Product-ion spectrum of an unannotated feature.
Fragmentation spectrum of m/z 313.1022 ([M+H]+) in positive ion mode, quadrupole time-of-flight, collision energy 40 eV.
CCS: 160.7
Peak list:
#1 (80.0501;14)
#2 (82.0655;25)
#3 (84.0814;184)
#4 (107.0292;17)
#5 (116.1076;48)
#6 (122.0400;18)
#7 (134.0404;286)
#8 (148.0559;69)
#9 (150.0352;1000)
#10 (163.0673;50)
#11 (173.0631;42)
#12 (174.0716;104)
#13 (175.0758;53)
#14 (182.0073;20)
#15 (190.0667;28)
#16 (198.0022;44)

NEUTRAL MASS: 312.0944
PRECURSOR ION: C14H18FN2O3S+
FRAGMENTS: 198.0022 C8H5FNO2S+, 134.0404 C8H5FN+, 116.1076 C6H14NO+, 84.0814 C5H10N+
FORMULA: C14H17FN2O3S
RDBE: 7
GROUPS: methoxy, sulfonamide, benzene ring, indole, aryl fluoride
SMILES: C=CCN(CCOC)S(=O)(=O)c1c[nH]c2cccc(F)c12
NAME: 4-fluoro-N-(2-methoxyethyl)-N-(prop-2-en-1-yl)-1H-indole-3-sulfonamide
